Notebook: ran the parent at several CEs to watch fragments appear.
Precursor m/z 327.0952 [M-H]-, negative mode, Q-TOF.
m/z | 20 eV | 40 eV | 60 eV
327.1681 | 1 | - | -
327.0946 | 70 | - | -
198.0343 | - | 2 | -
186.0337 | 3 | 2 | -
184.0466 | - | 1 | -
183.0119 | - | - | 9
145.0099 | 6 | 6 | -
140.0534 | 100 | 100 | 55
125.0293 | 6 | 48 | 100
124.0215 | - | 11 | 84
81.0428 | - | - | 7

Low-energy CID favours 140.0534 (C7H10NS-), whereas high-energy CID favours 125.0293 (C6H7NS-).
{"fragments": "140.0534 C7H10NS-, 125.0293 C6H7NS-, 124.0215 C6H6NS-", "formula": "C13H20N4O2S2", "smiles": "CC(NS(=O)(=O)c1cnn(C)c1)c1nc(C(C)(C)C)cs1"}
